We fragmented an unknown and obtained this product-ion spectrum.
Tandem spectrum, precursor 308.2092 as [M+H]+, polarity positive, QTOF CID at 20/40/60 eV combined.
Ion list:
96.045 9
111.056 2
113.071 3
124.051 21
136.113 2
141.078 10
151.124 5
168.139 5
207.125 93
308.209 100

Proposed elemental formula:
C15H25N5O2
What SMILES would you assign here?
C(=O)(NC1CCCC1N1CCC(OC)C1)c1nnn(C)c1C
